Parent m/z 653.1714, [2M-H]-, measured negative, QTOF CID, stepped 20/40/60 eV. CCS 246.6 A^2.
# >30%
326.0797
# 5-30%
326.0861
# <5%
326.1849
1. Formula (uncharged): C13H17N3O5S
